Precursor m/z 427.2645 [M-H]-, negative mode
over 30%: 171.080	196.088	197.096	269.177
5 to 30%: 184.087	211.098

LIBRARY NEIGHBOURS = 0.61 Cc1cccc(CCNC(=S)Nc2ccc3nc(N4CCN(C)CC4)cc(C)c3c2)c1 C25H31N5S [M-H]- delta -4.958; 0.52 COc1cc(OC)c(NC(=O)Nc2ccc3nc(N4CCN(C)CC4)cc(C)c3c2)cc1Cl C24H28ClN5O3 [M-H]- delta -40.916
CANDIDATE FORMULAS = C23H36N6S (-1.0 ppm), C25H37ClN4 (+2.6 ppm), C19H39ClF2N4O2 (-2.8 ppm), C21H42ClFO5 (+3.0 ppm), C16H41N6O3PS (+4.5 ppm); 34 CHNOPSFCl formulas within 5 ppm
FORMULA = C23H36N6S
FRAGMENTS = 269.177 C16H21N4-, 197.096 C12H11N3-, 196.088 C12H10N3-, 184.087 C11H10N3-, 171.080 C10H9N3-
CLASS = Piperazines
GROUPS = tertiary amine; aniline nitrogen; benzene ring; pyridine; piperazine
SMILES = c1(C)cc(N2CCN(CC)CC2)nc2ccc(NC(=S)NCCN(CC)CC)cc12
NAME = D-I03
INSTRUMENT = Orbitrap ID-X
COLLISION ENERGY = NCE 60
